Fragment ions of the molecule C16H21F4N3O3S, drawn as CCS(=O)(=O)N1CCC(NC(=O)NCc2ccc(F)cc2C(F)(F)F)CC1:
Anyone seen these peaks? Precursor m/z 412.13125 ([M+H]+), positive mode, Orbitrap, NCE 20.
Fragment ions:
{"masses": [122.02697, 176.07409, 177.03236, 193.10059, 194.05875, 219.07997],
 "heights": [4, 55, 14, 100, 78, 8],
 "label": ["C3H8NO2S+", "C7H14NO2S+", "C8H5F4+", "C7H17N2O2S+", "C8H8F4N+", "C8H15N2O3S+"]}
